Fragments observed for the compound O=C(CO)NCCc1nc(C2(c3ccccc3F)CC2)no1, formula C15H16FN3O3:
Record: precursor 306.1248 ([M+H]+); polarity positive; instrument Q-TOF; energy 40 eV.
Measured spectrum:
30-100%:
115.0549; 133.0454; 135.0612; 177.0830
5-30%:
109.0454; 121.0453; 122.0418; 148.0562; 149.0521; 150.0720; 160.0569
0-5%:
76.0407; 88.0401; 112.0401; 130.0660; 176.0745
